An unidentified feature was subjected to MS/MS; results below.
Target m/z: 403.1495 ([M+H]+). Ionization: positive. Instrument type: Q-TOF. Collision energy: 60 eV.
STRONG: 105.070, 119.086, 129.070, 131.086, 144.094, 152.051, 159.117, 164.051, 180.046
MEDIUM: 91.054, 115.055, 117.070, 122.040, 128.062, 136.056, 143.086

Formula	C21H23FN2O3S
Smiles	C1Cc2cc(S(=O)(=O)N3CCCC3c3cccc(C)c3C)c(F)cc2NC1=O
